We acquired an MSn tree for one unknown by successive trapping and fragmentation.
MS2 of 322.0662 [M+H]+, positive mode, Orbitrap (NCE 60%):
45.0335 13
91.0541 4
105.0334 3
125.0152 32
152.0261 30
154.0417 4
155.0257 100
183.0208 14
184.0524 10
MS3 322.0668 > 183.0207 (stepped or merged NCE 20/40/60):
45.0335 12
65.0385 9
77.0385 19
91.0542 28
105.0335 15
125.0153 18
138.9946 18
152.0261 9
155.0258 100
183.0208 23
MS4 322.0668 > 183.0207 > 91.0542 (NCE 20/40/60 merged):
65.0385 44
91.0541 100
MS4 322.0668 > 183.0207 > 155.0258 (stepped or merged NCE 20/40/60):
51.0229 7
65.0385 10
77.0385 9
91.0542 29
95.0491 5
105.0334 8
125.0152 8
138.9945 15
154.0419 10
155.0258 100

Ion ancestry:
C16H17ClNO2S+ -(C7H9NS)-> C9H8ClO2+ -(C2HClO2)-> C7H7+
C16H17ClNO2S+ -(C7H9NS)-> C9H8ClO2+ -(CO)-> C8H8ClO+
Q: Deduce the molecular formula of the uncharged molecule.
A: C16H16ClNO2S
Q: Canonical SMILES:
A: O(C)C(=O)C(c1ccccc1Cl)N1CCc2ccsc2C1
